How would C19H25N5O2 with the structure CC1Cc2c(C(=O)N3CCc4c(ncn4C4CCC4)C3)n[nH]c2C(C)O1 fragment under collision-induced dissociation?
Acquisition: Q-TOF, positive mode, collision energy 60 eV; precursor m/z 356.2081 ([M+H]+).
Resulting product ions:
135.056(999) (C7H7N2O+)
179.082(590) (C9H11N2O2+)
107.060(353) (C6H7N2+)
95.060(219) (C5H7N2+)
80.049(193)
124.087(103) (C6H10N3+)
119.063(100)
67.018(97) (C4H3O+)
77.039(77)
149.108(67) (C9H13N2+)
120.068(63) (C7H8N2+)
133.076(52) (C8H9N2+)
121.076(49) (C7H9N2+)
106.065(47) (C7H8N+)
161.108(46) (C10H13N2+)
146.084(39) (C9H10N2+)
CCS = 196.3
